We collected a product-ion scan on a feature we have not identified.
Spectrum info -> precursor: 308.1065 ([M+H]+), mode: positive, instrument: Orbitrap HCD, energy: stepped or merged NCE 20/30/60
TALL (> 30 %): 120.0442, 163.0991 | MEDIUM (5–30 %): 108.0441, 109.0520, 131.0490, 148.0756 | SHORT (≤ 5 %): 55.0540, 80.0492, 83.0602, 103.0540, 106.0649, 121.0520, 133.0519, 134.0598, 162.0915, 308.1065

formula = C14H17N3O3S
name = 2-ethyl-4-[(1-methyl-1H-imidazol-4-yl)sulfonyl]-3,4-dihydro-2H-1,4-benzoxazine
smiles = CCC1CN(S(=O)(=O)c2cn(C)cn2)c2ccccc2O1
